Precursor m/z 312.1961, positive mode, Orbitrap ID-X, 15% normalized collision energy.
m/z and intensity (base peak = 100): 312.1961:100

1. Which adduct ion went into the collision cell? [M+H]+
2. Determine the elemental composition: C20H25NO2
3. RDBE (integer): 9
